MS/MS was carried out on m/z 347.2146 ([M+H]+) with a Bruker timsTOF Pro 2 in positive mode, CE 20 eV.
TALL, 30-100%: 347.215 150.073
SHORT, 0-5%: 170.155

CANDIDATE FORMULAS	C17H28F2N2O3 (+1.5 ppm), C13H27FN8S (+2.8 ppm), C21H31O2P (+3.3 ppm), C10H25F3N8O2 (+6.0 ppm); 29 CHNOPSFCl formulas within 10 ppm
FORMULA	C17H28F2N2O3
FRAGMENTS	150.073 C6H10F2NO+
GROUPS	amide, tertiary amine, morpholine
NAME	4-(2,2-difluoroethyl)-N-{3-ethoxyspiro[3.4]octan-1-yl}morpholine-3-carboxamide
SMILES	CCOC1CC(NC(=O)C2COCCN2CC(F)F)C12CCCC2
